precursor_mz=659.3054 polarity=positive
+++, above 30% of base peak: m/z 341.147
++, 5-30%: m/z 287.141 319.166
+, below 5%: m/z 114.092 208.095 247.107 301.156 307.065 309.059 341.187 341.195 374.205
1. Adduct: [2M+Na]+
2. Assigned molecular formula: C17H22N2O4
3. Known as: 2-{2-[6-(methoxymethyl)-2,2-dimethylmorpholin-4-yl]-2-oxoethoxy}benzonitrile
4. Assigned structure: COCC1CN(C(=O)COc2ccccc2C#N)CC(C)(C)O1
5. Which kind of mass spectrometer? Bruker timsTOF Pro 2
6. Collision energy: 60 eV
7. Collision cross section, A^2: 254.7
